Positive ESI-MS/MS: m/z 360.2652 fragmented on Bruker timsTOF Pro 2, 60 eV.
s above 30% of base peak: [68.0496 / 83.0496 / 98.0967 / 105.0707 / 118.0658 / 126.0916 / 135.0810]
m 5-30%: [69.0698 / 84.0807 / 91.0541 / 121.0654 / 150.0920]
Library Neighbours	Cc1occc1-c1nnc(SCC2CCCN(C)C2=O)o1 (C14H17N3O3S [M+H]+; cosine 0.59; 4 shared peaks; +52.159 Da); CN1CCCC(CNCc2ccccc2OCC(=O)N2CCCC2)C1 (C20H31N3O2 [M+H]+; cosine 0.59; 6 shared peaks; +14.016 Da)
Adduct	[M+H]+
Candidate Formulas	C21H33N3O2 (+1.8 ppm), C19H38NO3P (-2.8 ppm), C16H34ClN7 (+4.2 ppm), C16H33F4N3O (+5.4 ppm); 15 CHNOPSFCl formulas within 10 ppm
Formula	C21H33N3O2
Precursor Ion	C21H34N3O2+
Smiles	c1cccc(C(CNC(=O)C(C)C2CCNC2)N2CCCCC2)c1OC
